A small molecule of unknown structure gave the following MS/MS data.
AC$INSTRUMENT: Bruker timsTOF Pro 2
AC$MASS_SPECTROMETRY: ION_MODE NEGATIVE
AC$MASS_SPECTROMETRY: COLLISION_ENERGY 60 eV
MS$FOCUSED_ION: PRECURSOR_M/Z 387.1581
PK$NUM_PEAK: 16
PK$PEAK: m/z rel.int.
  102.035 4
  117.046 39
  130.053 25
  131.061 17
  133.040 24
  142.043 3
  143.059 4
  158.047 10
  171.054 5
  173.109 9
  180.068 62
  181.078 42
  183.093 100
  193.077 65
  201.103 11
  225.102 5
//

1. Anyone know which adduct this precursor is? [M-H]-
2. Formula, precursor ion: C21H19N6O2-
3. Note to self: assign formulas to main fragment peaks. 193.077 C13H9N2-, 183.093 C12H11N2-, 181.078 C12H9N2-, 180.068 C12H8N2-, 133.040 C7H5N2O-, 131.061 C8H7N2-, 130.053 C8H6N2-, 117.046 C7H5N2-
4. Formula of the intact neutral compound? C21H20N6O2
5. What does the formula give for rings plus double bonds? 15
6. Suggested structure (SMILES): O=C(Cn1nnc(-c2ccccc2)n1)N1c2ccccc2NC(=O)C12CCCC2
